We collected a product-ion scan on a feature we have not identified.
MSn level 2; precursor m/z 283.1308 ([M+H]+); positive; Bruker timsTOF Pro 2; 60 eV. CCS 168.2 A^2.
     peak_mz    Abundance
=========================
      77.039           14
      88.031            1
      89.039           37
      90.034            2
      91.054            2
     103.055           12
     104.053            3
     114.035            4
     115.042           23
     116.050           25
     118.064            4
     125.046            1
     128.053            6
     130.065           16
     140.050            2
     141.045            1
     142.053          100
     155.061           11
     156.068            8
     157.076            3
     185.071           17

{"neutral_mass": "282.1229", "precursor_ion": "C14H15N6O+", "fragments": "185.071 C11H9N2O+, 142.053 C9H6N2+, 77.039 C6H5+", "diagnostic_ions": "77.039 = phenyl", "formula": "C14H14N6O", "rdbe": "11", "groups": "amide, benzene ring, pyrazole", "smiles": "c1nnc(NC(=O)c2cc(C)n(-c3ccccc3)n2)n1C"}
